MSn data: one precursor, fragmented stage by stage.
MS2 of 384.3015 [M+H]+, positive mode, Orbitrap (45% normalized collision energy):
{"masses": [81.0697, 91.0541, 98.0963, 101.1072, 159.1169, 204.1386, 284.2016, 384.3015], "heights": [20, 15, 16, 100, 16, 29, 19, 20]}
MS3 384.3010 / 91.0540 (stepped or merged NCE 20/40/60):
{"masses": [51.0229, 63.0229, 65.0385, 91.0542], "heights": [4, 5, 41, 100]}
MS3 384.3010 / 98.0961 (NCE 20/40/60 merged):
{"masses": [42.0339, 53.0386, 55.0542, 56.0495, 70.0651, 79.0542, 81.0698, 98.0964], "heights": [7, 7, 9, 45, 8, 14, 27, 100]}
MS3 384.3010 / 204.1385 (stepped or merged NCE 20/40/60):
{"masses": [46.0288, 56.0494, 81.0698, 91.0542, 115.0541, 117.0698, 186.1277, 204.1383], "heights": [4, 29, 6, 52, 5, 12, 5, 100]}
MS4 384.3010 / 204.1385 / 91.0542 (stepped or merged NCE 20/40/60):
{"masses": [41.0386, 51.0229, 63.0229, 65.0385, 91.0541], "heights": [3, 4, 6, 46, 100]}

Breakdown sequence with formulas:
C24H38N3O+, minus C17H31N3O gives C7H7+
C24H38N3O+, minus C18H26N2O gives C6H12N+
C24H38N3O+, minus C11H20N2 gives C13H18NO+, minus C6H11NO gives C7H7+
- Give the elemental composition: C24H37N3O
- Any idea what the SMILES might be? CN1CCN(C2CCC(NC(=O)C3CCC(c4ccccc4)CC3)CC2)CC1
